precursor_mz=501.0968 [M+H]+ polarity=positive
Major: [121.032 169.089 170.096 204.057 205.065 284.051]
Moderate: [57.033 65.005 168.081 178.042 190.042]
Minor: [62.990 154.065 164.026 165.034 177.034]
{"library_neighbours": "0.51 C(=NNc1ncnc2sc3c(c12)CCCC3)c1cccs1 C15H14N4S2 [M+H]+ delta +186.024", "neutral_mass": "500.0897", "candidate_formulas": "C21H20ClF3N4O3S (-0.3 ppm), C12H22F6N2O10S (-0.8 ppm), C20H19ClF2N4O7 (-3.0 ppm); 281 CHNOPSFCl formulas within 5 ppm", "formula": "C21H20ClF3N4O3S", "fragments": "284.051 C13H15ClNO2S+; 204.057 C12H11ClN+; 190.042 C11H9ClN+; 178.042 C10H9ClN+; 170.096 C12H12N+; 168.081 C12H10N+; 121.032 C4H9O2S+; 65.005 CH5OS+", "smiles": "CS(=O)(=O)CCCn1c(Cn2c(=O)n(CC(F)(F)F)c3ccncc32)cc2cc(Cl)ccc21", "name": "Rilematovir", "instrument": "Orbitrap ID-X", "collision_energy": "60% (normalized)"}
